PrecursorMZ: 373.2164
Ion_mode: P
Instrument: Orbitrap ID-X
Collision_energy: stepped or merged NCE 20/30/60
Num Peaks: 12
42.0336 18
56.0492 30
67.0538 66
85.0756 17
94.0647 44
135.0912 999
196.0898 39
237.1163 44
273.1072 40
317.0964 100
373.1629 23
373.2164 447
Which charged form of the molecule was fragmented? [M+H]+. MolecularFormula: C19H28N6S. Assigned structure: CSc1nc(C)c(C)c(N2CCN(Cc3c4c(nn3C)CCC4)CC2)n1.
